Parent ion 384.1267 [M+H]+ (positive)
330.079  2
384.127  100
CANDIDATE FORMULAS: C21H21NO4S (+0.8 ppm), C16H24F3NO2S2 (-1.6 ppm), C15H24Cl2F5N (-3.1 ppm), C16H21F4NO3S (+4.2 ppm), C14H23F6NS2 (+4.7 ppm); 62 CHNOPSFCl formulas within 5 ppm
FORMULA: C21H21NO4S
SMILES: Cn1cc(-c2cc(S(C)(=O)=O)ccc2OCC2CC2)c2ccccc2c1=O
NAME: Trotabresib
INSTRUMENT: Orbitrap ID-X
COLLISION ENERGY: NCE 20
